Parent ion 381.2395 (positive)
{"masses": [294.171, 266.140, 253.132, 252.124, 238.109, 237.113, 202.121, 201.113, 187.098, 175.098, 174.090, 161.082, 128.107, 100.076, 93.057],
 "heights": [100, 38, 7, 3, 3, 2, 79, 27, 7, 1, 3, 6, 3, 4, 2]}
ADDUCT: [M+H]+
CANDIDATE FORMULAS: C17H33FN2O6 (-0.1 ppm), C21H36N2S2 (+0.6 ppm), C21H28N6O (-0.6 ppm), C26H30F2 (+1.8 ppm), C18H34F2N2O2S (+3.5 ppm); 21 CHNOPSFCl formulas within 5 ppm
FORMULA: C21H28N6O
GROUPS: tertiary amine, pyridine, morpholine, pyrimidine
NAME: 5,6-dimethyl-N-[3-(morpholin-4-yl)propyl]-7-(pyridin-4-ylmethyl)-7H-pyrrolo[2,3-d]pyrimidin-4-amine
SMILES: Cc1c(C)n(Cc2ccncc2)c2ncnc(NCCCN3CCOCC3)c12
INSTRUMENT: Orbitrap ID-X
COLLISION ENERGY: NCE 60%
